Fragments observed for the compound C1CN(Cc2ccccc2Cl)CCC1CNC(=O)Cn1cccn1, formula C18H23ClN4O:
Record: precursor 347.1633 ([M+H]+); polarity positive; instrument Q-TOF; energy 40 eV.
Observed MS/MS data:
strong (>30%): 125.0158
medium (5-30%): 222.1047 203.1296
weak (<5%): 96.0813 347.1638 98.0969 89.0391
